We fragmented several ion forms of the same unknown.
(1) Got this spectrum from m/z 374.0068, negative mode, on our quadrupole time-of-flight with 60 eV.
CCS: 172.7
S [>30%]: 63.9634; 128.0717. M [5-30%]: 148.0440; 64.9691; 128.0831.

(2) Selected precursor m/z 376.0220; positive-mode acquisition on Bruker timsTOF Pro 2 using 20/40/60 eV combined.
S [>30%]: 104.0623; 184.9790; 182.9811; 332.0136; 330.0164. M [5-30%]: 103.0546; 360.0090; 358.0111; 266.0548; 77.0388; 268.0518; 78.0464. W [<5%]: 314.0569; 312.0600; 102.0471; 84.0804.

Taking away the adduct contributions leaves 375.0141 from 374.0068 as [M-H]-, 375.0147 from 376.0220 as [M+H]+.
Q: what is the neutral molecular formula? C14H18BrNO4S. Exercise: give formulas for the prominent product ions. from the [M+H]+ precursor, 358.0111 C14H17BrNO3S+, 330.0164 C13H17BrNO2S+, 182.9811 C8H8Br+, 104.0623 C8H8+, 103.0546 C8H7+. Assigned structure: O=C(O)C1CCCN(S(=O)(=O)CCc2ccccc2Br)C1.
